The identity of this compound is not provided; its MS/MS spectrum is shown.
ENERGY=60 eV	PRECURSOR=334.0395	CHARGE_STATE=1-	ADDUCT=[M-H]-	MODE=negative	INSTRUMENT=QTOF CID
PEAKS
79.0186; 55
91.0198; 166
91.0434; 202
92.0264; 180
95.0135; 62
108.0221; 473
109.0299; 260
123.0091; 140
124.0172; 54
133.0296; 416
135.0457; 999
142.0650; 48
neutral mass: 335.0464
precursor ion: C15H12NO6S-
fragments: 135.0457 C8H7O2-, 133.0296 C8H5O2-, 108.0221 C6H4O2-
formula: C15H13NO6S
rdbe: 10
groups: carboxylic acid; aniline nitrogen; sulfonamide; benzene ring
smiles: O=C(O)c1cccc(NS(=O)(=O)c2cccc3c2OCCO3)c1
